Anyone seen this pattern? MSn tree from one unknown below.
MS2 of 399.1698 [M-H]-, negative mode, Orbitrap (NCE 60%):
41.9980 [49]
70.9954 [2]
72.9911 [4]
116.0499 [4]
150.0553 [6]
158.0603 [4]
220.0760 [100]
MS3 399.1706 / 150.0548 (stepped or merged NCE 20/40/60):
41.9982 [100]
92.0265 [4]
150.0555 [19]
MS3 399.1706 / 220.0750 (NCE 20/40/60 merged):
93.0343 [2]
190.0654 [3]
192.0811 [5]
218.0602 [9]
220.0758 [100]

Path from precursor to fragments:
C25H23N2O3-, minus C10H13NO2 gives C15H10NO-
FORMULA	C25H24N2O3
SMILES	COc1ccc(C(=O)NCC(c2ccc(OC)cc2)c2c[nH]c3ccccc23)cc1
